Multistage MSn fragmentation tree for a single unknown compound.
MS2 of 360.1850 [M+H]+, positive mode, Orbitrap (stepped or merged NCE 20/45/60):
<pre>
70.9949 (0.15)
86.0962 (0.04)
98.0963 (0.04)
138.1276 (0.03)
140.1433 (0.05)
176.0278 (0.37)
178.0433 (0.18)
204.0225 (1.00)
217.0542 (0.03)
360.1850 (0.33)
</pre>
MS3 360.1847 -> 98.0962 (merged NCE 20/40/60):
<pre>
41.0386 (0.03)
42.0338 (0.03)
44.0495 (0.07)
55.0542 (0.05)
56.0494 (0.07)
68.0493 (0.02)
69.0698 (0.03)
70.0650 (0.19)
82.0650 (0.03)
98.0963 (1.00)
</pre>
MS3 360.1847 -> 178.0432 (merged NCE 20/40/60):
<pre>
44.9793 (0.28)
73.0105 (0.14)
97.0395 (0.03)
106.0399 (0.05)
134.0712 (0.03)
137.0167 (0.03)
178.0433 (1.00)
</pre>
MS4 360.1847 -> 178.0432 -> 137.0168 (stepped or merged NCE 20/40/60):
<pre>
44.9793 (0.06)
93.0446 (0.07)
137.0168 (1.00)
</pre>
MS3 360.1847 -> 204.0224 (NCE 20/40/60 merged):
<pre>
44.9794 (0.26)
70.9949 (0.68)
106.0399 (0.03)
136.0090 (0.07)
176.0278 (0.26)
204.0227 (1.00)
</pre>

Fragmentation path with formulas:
C18H26N5OS+ -(C12H14N4OS)-> C6H12N+
C18H26N5OS+ -(C10H18N2O)-> C8H8N3S+ -(C2H3N)-> C6H5N2S+
C18H26N5OS+ -(C9H20N2)-> C9H6N3OS+
Q: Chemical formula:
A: C18H25N5OS
Q: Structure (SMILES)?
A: Cc1nc(-c2ncccn2)sc1C(=O)NCC1CCCN(C(C)C)C1
